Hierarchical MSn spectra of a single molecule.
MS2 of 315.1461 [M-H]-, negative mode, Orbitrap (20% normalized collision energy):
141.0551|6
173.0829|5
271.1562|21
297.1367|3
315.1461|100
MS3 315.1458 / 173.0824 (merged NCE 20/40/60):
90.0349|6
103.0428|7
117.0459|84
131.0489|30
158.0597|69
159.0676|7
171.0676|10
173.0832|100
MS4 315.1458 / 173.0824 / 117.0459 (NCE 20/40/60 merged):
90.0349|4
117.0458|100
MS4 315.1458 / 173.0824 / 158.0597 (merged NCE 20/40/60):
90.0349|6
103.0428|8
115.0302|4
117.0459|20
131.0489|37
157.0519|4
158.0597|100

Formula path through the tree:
C16H19N4O3-, minus C7H10O3 gives C9H9N4-, minus C2H4N2 gives C7H5N2-
C16H19N4O3-, minus C7H10O3 gives C9H9N4-, minus CH3 gives C8H6N4-
Formula	C16H20N4O3
Smiles	Cn1cnnc1-c1cccc(NC(=O)CC(C)(C)CC(=O)O)c1
